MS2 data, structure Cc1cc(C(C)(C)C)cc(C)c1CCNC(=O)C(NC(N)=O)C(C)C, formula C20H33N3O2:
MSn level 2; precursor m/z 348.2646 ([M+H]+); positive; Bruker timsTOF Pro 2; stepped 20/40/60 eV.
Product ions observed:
```
72.081=17 "C4H10N+"
105.070=3 "C8H9+"
115.087=10 "C5H11N2O+"
119.086=3 "C9H11+"
133.102=15 "C10H13+"
143.082=4 "C6H11N2O2+"
147.117=4 "C11H15+"
159.117=7 "C12H15+"
174.141=7 "C13H18+"
189.165=100 "C14H21+"
206.191=22 "C14H24N+"
275.176=4 "C16H23N2O2+"
305.260=53 "C19H33N2O+"
331.239=7 "C20H31N2O2+"
348.266=3 "C20H34N3O2+"
```
